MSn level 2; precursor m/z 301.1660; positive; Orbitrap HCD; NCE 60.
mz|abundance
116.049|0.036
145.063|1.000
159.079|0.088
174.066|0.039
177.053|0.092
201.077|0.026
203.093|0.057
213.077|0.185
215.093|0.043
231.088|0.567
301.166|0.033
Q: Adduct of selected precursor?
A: [M+H]+
Q: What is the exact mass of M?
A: 300.1586
Q: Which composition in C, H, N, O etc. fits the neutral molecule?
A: C16H20N4O2
Q: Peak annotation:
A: 231.088 C11H11N4O2+; 213.077 C11H9N4O+; 145.063 C8H7N3+
Q: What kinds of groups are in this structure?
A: amide, benzene ring, morpholine
Q: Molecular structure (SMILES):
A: CCC1(C)COCCN1C(=O)c1ccc(-n2cnnc2)cc1
